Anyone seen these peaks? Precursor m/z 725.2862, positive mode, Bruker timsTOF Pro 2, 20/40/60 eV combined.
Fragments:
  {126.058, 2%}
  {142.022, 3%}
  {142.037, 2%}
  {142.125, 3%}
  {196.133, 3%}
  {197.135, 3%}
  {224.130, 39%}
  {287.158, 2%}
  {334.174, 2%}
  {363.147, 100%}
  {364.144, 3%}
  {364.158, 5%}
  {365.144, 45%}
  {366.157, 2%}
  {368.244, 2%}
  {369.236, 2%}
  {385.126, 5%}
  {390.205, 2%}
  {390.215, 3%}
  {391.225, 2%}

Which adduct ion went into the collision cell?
[2M+H]+
Determine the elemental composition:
C19H23ClN2O3
MS2 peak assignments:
363.147 C19H24ClN2O3+; 224.130 C12H18NO3+; 196.133 C11H18NO2+
Which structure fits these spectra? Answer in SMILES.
O=C1CC(C(=O)N2CCOC3CCCCC32)CN1c1ccc(Cl)cc1
